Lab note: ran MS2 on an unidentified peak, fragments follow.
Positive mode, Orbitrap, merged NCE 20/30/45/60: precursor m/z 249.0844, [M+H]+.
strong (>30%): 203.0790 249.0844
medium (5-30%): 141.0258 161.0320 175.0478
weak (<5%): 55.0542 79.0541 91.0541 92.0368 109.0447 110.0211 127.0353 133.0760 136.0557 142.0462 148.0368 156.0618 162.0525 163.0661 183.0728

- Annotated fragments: 203.0790 C9H10F3N2+, 161.0320 C6H4F3N2+, 141.0258 C6H3F2N2+
- Composition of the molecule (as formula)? C10H11F3N2O2
- Anyone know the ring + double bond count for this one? 5
- Which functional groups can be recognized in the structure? carboxylic acid, pyrazole, trifluoromethyl
- Molecular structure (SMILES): O=C(O)Cn1nc(C(F)(F)F)c2c1CCCC2
